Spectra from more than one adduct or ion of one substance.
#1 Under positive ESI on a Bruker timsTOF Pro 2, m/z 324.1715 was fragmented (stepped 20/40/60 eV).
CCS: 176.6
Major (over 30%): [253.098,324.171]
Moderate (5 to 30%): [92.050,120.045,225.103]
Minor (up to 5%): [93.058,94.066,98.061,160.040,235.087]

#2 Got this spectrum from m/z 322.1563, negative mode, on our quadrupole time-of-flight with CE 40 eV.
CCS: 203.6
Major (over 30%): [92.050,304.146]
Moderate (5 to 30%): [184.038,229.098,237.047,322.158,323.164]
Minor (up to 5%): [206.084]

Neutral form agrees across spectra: 323.1642 from 324.1715 as [M+H]+; 323.1636 from 322.1563 as [M-H]-.
Q: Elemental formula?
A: C19H21N3O2
Q: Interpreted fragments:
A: from the [M+H]+ precursor, 253.098 C15H13N2O2+; 225.103 C14H13N2O+; 120.045 C7H6NO+; 93.058 C6H7N+; 92.050 C6H6N+
Q: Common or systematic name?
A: 2-methyl-N-[2-methyl-3-(pyrrolidine-1-carbonyl)phenyl]pyridine-4-carboxamide
Q: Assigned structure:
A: Cc1cc(C(=O)Nc2cccc(C(=O)N3CCCC3)c2C)ccn1
